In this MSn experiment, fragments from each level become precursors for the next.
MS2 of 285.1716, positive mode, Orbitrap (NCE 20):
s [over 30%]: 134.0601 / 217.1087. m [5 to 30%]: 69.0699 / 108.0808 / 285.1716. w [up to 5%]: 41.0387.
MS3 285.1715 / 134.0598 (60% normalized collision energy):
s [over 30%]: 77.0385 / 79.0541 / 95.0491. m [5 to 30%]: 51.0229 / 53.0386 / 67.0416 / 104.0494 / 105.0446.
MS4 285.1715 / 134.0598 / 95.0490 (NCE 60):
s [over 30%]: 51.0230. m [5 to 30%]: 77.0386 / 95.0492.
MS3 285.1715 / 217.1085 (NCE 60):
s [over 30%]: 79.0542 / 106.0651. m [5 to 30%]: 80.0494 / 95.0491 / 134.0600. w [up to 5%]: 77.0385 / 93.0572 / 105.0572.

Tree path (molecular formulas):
C16H21N4O+, minus C8H13N3 gives C8H8NO+, minus C2HN gives C6H7O+
C16H21N4O+, minus C5H8 gives C11H13N4O+
1. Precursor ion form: [M+H]+
2. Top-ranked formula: C16H20N4O
3. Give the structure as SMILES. CC(C1CC1)n1cc(NC(=O)c2cc[nH]c2C2CC2)cn1
